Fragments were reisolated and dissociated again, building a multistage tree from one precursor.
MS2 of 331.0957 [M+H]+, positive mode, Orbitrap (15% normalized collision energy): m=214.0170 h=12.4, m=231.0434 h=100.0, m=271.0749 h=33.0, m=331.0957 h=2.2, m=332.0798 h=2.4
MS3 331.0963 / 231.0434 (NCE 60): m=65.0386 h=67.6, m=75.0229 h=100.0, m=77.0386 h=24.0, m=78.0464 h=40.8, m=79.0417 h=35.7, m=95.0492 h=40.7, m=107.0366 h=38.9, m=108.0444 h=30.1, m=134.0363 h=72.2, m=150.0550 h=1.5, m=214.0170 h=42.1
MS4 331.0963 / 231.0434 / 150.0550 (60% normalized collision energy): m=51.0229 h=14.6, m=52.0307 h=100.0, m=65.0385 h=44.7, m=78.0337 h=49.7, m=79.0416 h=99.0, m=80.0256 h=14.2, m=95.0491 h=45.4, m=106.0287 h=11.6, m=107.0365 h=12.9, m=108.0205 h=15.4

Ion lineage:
C13H19N2O6S+, minus C5H8O2 gives C8H11N2O4S+, minus H3NO2S gives C8H8NO2+
- Top-ranked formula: C13H18N2O6S
- SMILES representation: C(C(=O)O)C(C)(C)NS(=O)(=O)c1ccc(OC)c(C(N)=O)c1
